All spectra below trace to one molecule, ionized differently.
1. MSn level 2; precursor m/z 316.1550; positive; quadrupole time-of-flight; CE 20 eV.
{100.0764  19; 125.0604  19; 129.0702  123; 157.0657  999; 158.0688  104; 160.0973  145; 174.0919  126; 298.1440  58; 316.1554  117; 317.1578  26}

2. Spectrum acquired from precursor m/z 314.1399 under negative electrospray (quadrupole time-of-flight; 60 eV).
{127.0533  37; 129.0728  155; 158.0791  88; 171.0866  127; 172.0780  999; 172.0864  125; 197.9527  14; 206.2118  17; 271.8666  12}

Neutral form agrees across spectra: 315.1477 from 316.1550 as [M+H]+, 315.1472 from 314.1399 as [M-H]-.
1. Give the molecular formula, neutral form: C18H21NO4
2. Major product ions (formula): from the [M+H]+ precursor, 298.1440 C18H20NO3+; 174.0919 C11H12NO+; 160.0973 C7H14NO3+; 157.0657 C11H9O+; 129.0702 C10H9+
3. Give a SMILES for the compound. O=C(O)CC1(NC(=O)C2C3Cc4ccccc4C32)CCOCC1
